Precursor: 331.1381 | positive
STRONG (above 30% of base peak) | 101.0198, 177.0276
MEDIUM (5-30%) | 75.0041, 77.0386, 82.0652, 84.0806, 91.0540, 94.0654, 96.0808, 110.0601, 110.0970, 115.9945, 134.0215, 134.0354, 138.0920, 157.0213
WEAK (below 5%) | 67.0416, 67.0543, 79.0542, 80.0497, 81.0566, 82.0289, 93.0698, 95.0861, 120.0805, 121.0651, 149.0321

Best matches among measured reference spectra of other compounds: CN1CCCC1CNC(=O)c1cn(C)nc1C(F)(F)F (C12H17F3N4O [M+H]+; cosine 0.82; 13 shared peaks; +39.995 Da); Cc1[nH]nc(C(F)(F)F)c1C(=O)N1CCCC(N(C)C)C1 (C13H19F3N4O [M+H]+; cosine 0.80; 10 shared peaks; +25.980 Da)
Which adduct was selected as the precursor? [M+H]+
Which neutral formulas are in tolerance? C9H23FN6O2S2 (+0.1 ppm), C14H17F3N4O2 (+1.4 ppm), C19H20ClFN2 (+2.8 ppm), C10H19N8O3P (-2.9 ppm), C10H24FN4O3PS (+5.3 ppm); 58 CHNOPSFCl formulas within 10 ppm
What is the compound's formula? C14H17F3N4O2
Interpreted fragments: 177.0276 C6H4F3N2O+; 157.0213 C6H3F2N2O+; 134.0215 C5H3F3N+; 110.0601 C6H8NO+; 82.0652 C5H8N+
What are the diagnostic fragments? 84.0806 = tetrahydropyridinium (piperidine type)
Resolved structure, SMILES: C(F)(F)(F)c1n[nH]c(C)c1C(=O)NC1CCC(=O)NC12CCC2
Which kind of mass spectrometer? Bruker timsTOF Pro 2
CE: 60 eV
CCS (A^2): 170.7
